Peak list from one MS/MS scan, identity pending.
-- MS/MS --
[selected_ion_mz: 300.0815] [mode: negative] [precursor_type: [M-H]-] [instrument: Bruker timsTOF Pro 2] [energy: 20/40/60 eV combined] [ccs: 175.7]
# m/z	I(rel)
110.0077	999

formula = C15H15N3O2S
smiles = c1ccc(SCCC(=O)Nc2ccc(C(N)=O)cc2)nc1
name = 4-[3-(pyridin-2-ylsulfanyl)propanamido]benzamide
